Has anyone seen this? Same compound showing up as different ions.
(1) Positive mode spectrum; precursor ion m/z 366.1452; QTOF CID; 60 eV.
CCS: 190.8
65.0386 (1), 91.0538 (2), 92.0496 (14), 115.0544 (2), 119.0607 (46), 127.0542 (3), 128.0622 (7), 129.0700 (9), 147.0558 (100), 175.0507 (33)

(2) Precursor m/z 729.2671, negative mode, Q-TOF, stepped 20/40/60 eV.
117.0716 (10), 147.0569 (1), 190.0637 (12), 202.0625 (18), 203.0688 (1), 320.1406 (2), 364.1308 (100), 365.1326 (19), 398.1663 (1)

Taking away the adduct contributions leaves 365.1379 from 366.1452 as [M+H]+, 365.1372 from 729.2671 as [2M-H]-.
formula	C20H19N3O4
fragments	from the [M+H]+ precursor, 175.0507 C9H7N2O2+; 147.0558 C8H7N2O+; 129.0700 C10H9+; 128.0622 C10H8+; 119.0607 C7H7N2+
smiles	Cn1c(=O)[nH]c2ccc(C(=O)N3CC(C(=O)O)C(c4ccccc4)C3)cc21
